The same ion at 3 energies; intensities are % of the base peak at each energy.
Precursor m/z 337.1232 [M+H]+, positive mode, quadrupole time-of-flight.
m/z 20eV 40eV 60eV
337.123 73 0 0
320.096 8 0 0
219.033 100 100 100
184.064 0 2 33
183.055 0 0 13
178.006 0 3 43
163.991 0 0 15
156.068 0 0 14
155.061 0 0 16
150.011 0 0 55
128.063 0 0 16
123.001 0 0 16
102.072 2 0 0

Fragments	219.033 C11H8ClN2O+, 183.055 C11H7N2O+
Formula	C16H18ClFN4O
Smiles	Cn1cc(C(=O)NCC2CC(F)CN2)c(-c2ccccc2Cl)n1
